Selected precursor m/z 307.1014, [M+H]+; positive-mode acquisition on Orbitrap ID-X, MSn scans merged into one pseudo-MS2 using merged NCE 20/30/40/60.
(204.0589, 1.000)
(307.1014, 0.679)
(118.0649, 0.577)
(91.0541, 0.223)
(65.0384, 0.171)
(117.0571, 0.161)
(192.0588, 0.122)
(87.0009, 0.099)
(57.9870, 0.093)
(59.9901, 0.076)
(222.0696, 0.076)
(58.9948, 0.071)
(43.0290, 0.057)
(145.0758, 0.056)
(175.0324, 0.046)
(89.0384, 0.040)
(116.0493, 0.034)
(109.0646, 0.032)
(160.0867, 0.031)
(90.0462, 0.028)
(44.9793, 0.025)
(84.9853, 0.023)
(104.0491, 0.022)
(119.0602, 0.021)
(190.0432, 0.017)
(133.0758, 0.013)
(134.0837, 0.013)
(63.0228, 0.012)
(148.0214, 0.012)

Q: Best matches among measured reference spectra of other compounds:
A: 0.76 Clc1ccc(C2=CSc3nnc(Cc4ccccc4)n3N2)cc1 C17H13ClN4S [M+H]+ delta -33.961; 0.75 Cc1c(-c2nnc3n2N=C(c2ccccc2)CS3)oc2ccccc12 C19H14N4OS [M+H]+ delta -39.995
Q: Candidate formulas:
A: C17H14N4S (+0.7 ppm), C13H17ClF2N2O2 (-1.8 ppm), C11H21F3O2S2 (+2.0 ppm), C15H21Cl2FO (-4.0 ppm); 26 CHNOPSFCl formulas within 5 ppm
Q: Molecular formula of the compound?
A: C17H14N4S
Q: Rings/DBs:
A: 13
Q: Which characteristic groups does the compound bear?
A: thioether; benzene ring
Q: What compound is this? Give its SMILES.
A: Cc1cccc(-c2nc3n(n2)N=C(c2ccccc2)CS3)c1
